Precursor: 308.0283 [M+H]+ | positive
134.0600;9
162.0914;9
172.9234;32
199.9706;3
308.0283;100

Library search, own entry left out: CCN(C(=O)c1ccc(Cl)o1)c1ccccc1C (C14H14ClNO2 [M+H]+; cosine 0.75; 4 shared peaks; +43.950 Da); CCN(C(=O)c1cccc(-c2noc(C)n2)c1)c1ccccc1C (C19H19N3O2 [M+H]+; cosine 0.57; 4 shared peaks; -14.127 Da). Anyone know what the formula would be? C14H14BrNO2. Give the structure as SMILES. Brc1ccc(C(=O)N(CC)c2cccc(C)c2)o1. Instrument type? Orbitrap ID-X. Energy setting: NCE 20.
